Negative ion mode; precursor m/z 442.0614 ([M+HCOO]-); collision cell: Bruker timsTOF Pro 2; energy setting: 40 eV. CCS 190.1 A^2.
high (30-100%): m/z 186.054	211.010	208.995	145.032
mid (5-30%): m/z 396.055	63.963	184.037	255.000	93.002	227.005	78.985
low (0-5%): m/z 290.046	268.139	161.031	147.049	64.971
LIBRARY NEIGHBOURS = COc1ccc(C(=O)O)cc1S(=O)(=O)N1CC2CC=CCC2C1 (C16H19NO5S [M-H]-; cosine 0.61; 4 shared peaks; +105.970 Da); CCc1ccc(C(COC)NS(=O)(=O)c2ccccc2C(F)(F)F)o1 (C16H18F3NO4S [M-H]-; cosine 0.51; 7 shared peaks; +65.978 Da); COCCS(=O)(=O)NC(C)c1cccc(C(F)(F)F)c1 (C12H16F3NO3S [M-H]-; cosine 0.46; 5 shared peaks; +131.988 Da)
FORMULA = C15H18F3NO4S2
SMILES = O=S1(=O)CCCC(CS(=O)(=O)N2CCc3c2cccc3C(F)(F)F)C1
NAME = 3-({[4-(trifluoromethyl)-2,3-dihydro-1H-indol-1-yl]sulfonyl}methyl)-1lambda6-thiane-1,1-dione
